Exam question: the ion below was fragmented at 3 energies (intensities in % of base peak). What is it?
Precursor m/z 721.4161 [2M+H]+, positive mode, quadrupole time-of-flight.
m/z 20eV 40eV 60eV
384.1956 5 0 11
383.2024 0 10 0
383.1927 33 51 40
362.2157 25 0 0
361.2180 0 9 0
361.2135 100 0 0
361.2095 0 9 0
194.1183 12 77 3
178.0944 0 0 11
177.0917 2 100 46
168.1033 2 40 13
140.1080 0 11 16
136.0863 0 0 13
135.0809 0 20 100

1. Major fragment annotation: 361.2135 C20H29N2O4+, 194.1183 C11H16NO2+, 177.0917 C11H13O2+, 168.1033 C9H14NO2+
2. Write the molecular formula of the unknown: C20H28N2O4
3. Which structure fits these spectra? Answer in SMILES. COC(=O)CC(NC(=O)C(C)NC(=O)C1CCCC1)c1ccc(C)cc1
4. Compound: methyl 3-[2-(cyclopentylformamido)propanamido]-3-(4-methylphenyl)propanoate
